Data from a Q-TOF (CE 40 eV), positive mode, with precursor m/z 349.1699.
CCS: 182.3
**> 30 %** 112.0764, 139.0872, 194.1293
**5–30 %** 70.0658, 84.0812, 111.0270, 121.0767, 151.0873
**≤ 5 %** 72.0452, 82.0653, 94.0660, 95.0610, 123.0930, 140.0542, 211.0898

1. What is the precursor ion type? [M+H]+
2. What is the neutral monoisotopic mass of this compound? 348.1620
3. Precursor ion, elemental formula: C17H25N4O2S+
4. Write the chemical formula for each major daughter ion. 194.1293 C10H16N3O+; 139.0872 C7H11N2O+; 112.0764 C6H10NO+
5. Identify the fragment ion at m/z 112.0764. C6H10NO+
6. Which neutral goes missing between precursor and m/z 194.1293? C7H9NOS
7. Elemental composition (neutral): C17H24N4O2S
8. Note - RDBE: 8
9. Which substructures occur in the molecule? amide; tertiary amine; morpholine; thiophene; pyrazole
10. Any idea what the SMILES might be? Cc1cnn(CC2CN(CC(=O)NCCc3cccs3)CCO2)c1
11. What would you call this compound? 2-{2-[(4-methyl-1H-pyrazol-1-yl)methyl]morpholin-4-yl}-N-[2-(thiophen-2-yl)ethyl]acetamide
